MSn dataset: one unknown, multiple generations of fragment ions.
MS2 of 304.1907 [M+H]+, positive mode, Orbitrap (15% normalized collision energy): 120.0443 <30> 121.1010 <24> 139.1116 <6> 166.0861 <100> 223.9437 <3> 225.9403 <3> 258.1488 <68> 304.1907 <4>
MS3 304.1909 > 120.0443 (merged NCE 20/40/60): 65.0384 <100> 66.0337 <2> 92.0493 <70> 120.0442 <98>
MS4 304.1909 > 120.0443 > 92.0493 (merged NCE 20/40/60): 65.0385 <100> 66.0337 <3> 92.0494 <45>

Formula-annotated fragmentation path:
C18H26NO3+ -(C11H20O2)-> C7H6NO+ -(CO)-> C6H6N+
formula	C18H25NO3
smiles	CCOC(=O)c1ccccc1NC(=O)CCC1CCCCC1
